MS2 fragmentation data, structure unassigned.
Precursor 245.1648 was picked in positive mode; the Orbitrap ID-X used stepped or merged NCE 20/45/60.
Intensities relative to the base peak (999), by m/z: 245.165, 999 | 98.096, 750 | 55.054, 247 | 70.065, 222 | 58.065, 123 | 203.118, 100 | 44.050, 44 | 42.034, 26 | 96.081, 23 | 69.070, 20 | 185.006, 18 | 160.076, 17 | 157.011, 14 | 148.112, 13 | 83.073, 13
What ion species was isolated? [M+H]+. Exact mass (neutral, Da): 244.1576. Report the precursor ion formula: C15H21N2O+. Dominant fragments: 203.118 C12H15N2O+, 98.096 C6H12N+, 70.065 C4H8N+, 58.065 C3H8N+, 55.054 C4H7+. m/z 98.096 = C6H12N+. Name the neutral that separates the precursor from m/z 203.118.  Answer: C3H6. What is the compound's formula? C15H20N2O. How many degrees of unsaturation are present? 7. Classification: Lupin alkaloids. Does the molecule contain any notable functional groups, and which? tertiary amine, pyridine, piperidine. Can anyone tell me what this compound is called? Rhombifoline. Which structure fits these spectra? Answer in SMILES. C=CCCN1CC2CC(C1)c1cccc(=O)n1C2.
